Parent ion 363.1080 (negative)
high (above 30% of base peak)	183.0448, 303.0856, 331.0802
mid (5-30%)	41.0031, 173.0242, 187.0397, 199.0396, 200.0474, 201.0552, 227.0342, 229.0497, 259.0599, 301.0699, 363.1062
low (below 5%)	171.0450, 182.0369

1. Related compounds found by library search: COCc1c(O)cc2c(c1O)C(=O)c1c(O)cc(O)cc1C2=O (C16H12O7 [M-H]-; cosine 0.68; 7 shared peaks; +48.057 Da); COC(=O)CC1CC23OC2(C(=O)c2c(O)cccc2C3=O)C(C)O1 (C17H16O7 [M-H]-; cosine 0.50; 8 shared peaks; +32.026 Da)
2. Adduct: [M-H]-
3. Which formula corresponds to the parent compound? C18H20O8
4. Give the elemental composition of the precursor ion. C18H19O8-
5. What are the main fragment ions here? 331.0802 C17H15O7-; 303.0856 C16H15O6-; 183.0448 C12H7O2-
6. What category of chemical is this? Indanes / Indanones
7. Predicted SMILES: COC(=O)CC1CC2(C(=O)c3c(O)cccc3C2(O)C(=O)OC)C(C)O1
8. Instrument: Orbitrap ID-X, MSn scans merged into one pseudo-MS2
9. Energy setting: NCE 15/20/40/60 merged
